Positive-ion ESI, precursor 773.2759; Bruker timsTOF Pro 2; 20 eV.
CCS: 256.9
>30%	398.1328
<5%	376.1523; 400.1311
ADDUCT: [2M+Na]+
FORMULA: C18H21N3O6
FRAGMENTS: 398.1328 C18H21N3NaO6+
